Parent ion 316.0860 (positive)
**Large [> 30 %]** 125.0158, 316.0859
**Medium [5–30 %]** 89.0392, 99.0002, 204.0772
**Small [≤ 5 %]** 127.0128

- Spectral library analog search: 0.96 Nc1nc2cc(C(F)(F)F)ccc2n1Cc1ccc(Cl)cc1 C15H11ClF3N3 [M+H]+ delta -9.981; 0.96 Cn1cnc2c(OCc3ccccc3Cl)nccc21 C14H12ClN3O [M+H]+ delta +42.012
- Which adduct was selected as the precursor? [M+H]+
- Which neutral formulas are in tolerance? C14H10F5N3 (-2.4 ppm), C16H14ClN3O2 (+4.0 ppm), C11H14FN5O3S (-4.5 ppm), C14H10FN5O3 (+6.2 ppm); 52 CHNOPSFCl formulas within 10 ppm
- Formula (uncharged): C16H14ClN3O2
- What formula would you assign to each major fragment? 204.0772 C10H10N3O2+; 125.0158 C7H6Cl+; 89.0392 C7H5+
- Indicative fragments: 125.0158 = chlorobenzyl
- What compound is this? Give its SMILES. Cc1cc(C(=O)O)c2c(C)nn(Cc3ccccc3Cl)c2n1
- MS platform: Bruker timsTOF Pro 2
- Collision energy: 20/40/60 eV combined
